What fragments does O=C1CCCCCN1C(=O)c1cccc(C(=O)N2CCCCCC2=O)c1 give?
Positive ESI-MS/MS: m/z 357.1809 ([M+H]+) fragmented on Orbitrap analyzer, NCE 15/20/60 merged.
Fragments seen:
55.0541 21 C4H7+
65.0385 23 C5H5+
96.0807 61 C6H10N+
121.0283 71 C7H5O2+
139.0389 27
149.0232 999
190.0499 25 C10H8NO3+
244.0967 971 C14H14NO3+
262.1072 296
357.1803 148 C20H25N2O4+
